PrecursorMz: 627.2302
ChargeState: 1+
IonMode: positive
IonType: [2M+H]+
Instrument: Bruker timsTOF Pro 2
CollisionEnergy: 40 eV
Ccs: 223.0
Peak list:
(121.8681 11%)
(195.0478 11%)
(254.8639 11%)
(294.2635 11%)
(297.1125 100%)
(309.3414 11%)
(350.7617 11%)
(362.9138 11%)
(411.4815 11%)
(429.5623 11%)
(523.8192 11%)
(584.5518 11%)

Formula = C15H17F2NO4
Groups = carboxylic acid; amide; methoxy; benzene ring
Smiles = COc1cc(C(=O)O)ccc1CCNC(=O)C1(C)CC1(F)F
